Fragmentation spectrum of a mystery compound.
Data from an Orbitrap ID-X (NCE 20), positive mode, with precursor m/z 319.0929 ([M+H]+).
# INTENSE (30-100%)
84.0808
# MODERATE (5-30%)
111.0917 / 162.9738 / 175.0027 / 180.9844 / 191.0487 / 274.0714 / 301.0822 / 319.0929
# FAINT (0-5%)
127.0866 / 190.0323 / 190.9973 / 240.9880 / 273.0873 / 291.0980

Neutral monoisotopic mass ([M+H]+): 319.0929 - 1.0073 = 318.0856 Da
5 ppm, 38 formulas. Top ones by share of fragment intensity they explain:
C11H10F4N6O +1.3 ppm, 84%
C15H14N2O6 +1.4 ppm, 79%
C10H17F3N2O4S -1.5 ppm, 78%
C13H16F2N2O3S +2.1 ppm, 96%
Discriminating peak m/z 175.0027: C13H16F2N2O3S explains as C7H5F2OS+; C11H10F4N6O has no candidate.
On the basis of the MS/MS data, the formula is C13H16F2N2O3S (+2.1 ppm; 6 rings and double bonds).
The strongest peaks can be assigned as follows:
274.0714 C12H14F2NO2S+, loss of formamide (or NH3 + CO) (CH3NO)
191.0487 C6H11N2O3S+, loss of C7H6F2
175.0027 C7H5F2OS+, loss of C6H12N2O2
111.0917 C6H11N2+, loss of C7H6F2O3S
84.0808 C5H10N+, loss of C8H7F2NO3S
Substructures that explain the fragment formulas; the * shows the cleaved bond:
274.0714 *CCCCC(*)NS(=O)(=O)c1cc(F)c(C)cc1F
191.0487 *S(=O)(=O)NC1CCCCNC1=O
Solution: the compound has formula C13H16F2N2O3S and SMILES Cc1cc(F)c(S(=O)(=O)NC2CCCCNC2=O)cc1F.
